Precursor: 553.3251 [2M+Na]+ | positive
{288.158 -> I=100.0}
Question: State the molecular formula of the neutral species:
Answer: C15H23NO3
Question: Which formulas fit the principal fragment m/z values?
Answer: 288.158 C15H23NNaO3+
Question: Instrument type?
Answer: Bruker timsTOF Pro 2
Question: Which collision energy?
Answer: 20 eV
Question: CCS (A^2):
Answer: 242.2
